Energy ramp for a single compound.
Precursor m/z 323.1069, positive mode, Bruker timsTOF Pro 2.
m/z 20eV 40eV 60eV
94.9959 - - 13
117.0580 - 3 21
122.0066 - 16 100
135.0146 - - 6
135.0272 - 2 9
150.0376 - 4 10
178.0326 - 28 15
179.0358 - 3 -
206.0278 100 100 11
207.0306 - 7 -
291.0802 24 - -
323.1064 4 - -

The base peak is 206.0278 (C10H8NO2S+) when the collision energy is low and 122.0066 (C6H4NS+) when it is high.
ADDUCT: [M+H]+
FORMULA: C15H18N2O4S
SMILES: COC(=O)C(C)CNC(=O)c1ccc2c(c1)NC(=O)C(C)S2
NAME: methyl 2-methyl-3-[(2-methyl-3-oxo-3,4-dihydro-2H-1,4-benzothiazin-6-yl)formamido]propanoate
